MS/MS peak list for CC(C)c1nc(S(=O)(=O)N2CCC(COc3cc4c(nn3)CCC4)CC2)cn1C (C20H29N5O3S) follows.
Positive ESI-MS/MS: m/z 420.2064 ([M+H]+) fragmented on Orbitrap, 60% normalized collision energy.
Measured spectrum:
strong (>30%): 205.0640
medium (5-30%): 42.0338 [C2H4N+] 284.1427 [C13H22N3O2S+] 123.0915 [C7H11N2+] 143.0636 [C6H11N2S+]
weak (<5%): 96.0806 [C6H10N+] 111.0915 [C6H11N2+] 82.0650 [C5H8N+] 74.0057 [C2H4NS+]
